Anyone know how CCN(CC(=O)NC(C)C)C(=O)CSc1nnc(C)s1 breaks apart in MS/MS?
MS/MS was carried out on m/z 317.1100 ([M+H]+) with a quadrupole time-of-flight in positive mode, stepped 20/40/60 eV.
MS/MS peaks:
m/z|相対強度
69.0450|8.4
97.0400|9.9
114.0554|3.2
126.0554|12.5
143.0819|3.6
144.9893|3.7
145.1343|20.2
172.9845|100.0
174.9805|10.4
185.1292|11.2
230.0421|5.7
258.0370|16.3
CCS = 171.1
